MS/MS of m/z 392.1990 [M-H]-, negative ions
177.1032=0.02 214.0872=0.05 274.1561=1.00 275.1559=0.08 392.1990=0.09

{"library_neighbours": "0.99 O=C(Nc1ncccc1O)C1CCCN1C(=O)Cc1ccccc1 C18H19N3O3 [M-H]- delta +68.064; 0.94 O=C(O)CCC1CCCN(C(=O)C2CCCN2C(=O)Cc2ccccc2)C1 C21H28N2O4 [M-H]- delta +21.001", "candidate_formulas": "C11H30F2N7O4P (-0.6 ppm), C15H31F4N3O2S (-2.6 ppm), C23H27N3O3 (+2.6 ppm), C15H28F5N3O3 (+3.0 ppm), C18H27F4N3O2 (+5.9 ppm); 61 CHNOPSFCl formulas within 10 ppm", "formula": "C23H27N3O3", "fragments": "274.1561 C15H20N3O2-; 214.0872 C13H12NO2-", "smiles": "CC(C)NC(=O)c1ccc(NC(=O)C2CCCN2C(=O)Cc2ccccc2)cc1", "instrument": "Bruker timsTOF Pro 2", "collision_energy": "20 eV", "ccs": "210.8"}
